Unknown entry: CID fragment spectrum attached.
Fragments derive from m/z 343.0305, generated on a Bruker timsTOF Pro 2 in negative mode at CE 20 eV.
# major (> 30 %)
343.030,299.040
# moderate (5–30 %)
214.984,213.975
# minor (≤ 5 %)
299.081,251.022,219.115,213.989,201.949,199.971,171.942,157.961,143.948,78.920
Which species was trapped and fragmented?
[M-H]-
neutral_monoisotopic_mass:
344.0372
Which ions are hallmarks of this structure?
78.920 = bromide
Give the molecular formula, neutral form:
C13H17BrN2O4
Structural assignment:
Cn1cc(Br)cc1C(=O)N(CC(=O)O)C1CCOCC1
